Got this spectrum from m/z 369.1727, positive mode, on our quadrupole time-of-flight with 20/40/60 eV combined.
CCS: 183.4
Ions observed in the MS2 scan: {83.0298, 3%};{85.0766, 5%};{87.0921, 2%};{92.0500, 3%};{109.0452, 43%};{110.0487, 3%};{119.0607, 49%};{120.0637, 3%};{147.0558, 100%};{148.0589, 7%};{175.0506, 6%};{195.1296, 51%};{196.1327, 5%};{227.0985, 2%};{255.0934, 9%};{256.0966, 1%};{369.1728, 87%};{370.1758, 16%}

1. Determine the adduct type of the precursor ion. [M+H]+
2. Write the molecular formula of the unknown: C20H21FN4O2
3. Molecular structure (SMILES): O=C(Cn1c(=O)[nH]c2ccccc21)N1CCN(Cc2cccc(F)c2)CC1
4. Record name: 1-(2-{4-[(3-fluorophenyl)methyl]piperazin-1-yl}-2-oxoethyl)-2,3-dihydro-1H-1,3-benzodiazol-2-one
